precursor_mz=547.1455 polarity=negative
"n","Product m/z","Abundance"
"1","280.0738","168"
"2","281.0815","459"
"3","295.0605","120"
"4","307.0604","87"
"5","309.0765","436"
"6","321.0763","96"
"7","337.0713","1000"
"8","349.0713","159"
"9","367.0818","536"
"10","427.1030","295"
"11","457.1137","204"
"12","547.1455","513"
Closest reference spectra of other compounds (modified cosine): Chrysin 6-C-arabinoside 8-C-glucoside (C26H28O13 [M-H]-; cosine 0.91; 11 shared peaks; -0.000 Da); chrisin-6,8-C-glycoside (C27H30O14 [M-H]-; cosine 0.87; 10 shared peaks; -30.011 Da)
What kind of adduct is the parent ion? [M-H]-
So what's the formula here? C26H28O13
Major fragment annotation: 367.0818 C20H15O7-, 337.0713 C19H13O6-, 281.0815 C17H13O4-
Biosynthetic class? Shikimates and Phenylpropanoids / Flavonoids
Structure, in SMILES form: O=c1cc(-c2ccccc2)oc2c(C3OCC(O)C(O)C3O)c(O)c(C3OC(CO)C(O)C(O)C3O)c(O)c12
What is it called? Chrysin 6-C-glucoside 8-C-arabinoside
Genus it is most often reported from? Scutellaria
Which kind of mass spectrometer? Orbitrap ID-X, MSn scans merged into one pseudo-MS2
Energy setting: NCE 20/40/45/60 merged
